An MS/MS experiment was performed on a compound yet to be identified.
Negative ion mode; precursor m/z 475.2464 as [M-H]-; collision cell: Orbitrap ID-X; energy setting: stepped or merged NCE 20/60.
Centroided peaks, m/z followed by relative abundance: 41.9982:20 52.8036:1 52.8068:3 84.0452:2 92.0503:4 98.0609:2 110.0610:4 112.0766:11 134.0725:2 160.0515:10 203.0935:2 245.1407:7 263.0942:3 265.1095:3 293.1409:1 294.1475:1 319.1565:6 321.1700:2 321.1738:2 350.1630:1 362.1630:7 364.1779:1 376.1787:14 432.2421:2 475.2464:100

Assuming [M-H]-, subtracting the adduct gives 475.2464 + 1.0073 = 476.2537 Da for the neutral.
5 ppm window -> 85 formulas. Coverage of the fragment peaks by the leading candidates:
C26H32N6O3 +0.2 ppm, 95%
C18H34ClFN10O2 -0.4 ppm, 90%
C18H36N8O5S +1.6 ppm, 87%
C23H33FN6O4 -2.2 ppm, 87%
C26H32N6O3 (+0.2 ppm, RDBE 14) gives the best fit to the product ions.
The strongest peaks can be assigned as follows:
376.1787 C21H22N5O2-, loss of C5H9NO
362.1630 C20H20N5O2-, loss of C6H11NO
319.1565 C19H19N4O-, loss of C7H12N2O2
245.1407 C13H17N4O-, loss of C13H14N2O2
160.0515 C8H6N3O-, loss of C18H25N3O2
112.0766 C6H10NO-, loss of C20H21N5O2
110.0610 C6H8NO-, loss of C20H23N5O2
92.0503 C6H6N-, loss of C20H25N5O3
41.9982 CNO-, loss of C25H31N5O2; cyanate
Assign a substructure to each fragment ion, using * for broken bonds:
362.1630 *N(*)c1ccc(C(=O)Nc2ccc(N3CCN(C(=O)C4CC4)CC3)nc2)cc1
245.1407 *Nc1ccc(N2CCN(C(=O)C3CC3)CC2)nc1
Match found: C26H32N6O3 / NC(=O)C1CCCN(c2ccc(C(=O)Nc3ccc(N4CCN(C(=O)C5CC5)CC4)nc3)cc2)C1
